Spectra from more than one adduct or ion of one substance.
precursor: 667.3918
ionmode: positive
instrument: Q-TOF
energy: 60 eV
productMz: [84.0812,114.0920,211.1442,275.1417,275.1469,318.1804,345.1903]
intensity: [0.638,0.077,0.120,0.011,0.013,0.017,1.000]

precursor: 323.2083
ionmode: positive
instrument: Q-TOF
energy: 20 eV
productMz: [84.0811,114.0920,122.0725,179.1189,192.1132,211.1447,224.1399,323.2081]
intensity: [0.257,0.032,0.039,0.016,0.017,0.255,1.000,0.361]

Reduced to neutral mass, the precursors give 322.2013 from 667.3918 as [2M+Na]+, 322.2010 from 323.2083 as [M+H]+.
FORMULA	C16H26N4O3
FRAGMENTS	from the [M+H]+ precursor, 224.1399 C11H18N3O2+, 211.1447 C11H19N2O2+, 122.0725 C6H8N3+, 114.0920 C6H12NO+, 84.0811 C5H10N+
SMILES	CCCc1nc(CN2CC(OC)CC2C(=O)N2CCCC2)no1
NAME	3-{[(2S,4S)-4-methoxy-2-(pyrrolidine-1-carbonyl)pyrrolidin-1-yl]methyl}-5-propyl-1,2,4-oxadiazole
